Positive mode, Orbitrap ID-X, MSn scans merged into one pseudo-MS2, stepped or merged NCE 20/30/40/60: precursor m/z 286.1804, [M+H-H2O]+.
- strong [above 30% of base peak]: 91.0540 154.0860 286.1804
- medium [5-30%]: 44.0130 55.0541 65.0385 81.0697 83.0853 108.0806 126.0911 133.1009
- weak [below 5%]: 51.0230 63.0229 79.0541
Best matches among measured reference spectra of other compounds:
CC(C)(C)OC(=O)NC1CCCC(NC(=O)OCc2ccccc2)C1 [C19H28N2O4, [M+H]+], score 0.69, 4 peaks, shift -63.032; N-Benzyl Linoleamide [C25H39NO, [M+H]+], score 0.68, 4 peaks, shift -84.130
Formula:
C18H25NO3
What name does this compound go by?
2-[(4-phenylbutan-2-yl)carbamoyl]cyclohexanecarboxylic acid
Q: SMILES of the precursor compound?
CC(CCc1ccccc1)NC(=O)C1CCCCC1C(=O)O
